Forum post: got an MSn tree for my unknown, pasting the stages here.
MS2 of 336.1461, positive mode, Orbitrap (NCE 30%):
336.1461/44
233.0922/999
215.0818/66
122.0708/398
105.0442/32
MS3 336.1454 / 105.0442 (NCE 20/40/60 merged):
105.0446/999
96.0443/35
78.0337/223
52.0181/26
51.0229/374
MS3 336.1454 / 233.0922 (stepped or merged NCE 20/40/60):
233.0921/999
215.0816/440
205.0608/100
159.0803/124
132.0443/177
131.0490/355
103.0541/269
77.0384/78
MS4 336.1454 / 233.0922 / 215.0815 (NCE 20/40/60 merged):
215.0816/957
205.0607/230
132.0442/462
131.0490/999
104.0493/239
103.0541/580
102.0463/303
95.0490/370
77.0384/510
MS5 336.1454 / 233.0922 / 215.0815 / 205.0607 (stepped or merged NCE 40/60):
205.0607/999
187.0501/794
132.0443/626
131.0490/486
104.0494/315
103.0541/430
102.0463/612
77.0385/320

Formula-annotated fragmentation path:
C18H18N5O2+, minus C12H13N3O2 gives C6H5N2+
ADDUCT: [M+H]+
FORMULA: C18H17N5O2
SMILES: CCOc1cccc(-c2cc(C(=O)NN=Cc3cccnc3)[nH]n2)c1
